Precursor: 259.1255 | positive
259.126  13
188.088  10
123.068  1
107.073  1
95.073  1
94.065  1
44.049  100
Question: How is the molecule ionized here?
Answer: [M+H]+
Question: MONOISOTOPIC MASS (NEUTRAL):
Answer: 258.1180
Question: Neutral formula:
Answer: C12H16F2N2O2
Question: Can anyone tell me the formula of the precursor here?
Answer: C12H17F2N2O2+
Question: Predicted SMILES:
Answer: Cc1ccc(NC(=O)C(C)N)cc1OCC(F)F
Question: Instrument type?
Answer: Orbitrap ID-X, MSn scans merged into one pseudo-MS2
Question: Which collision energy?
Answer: NCE 15/20/40/60 merged
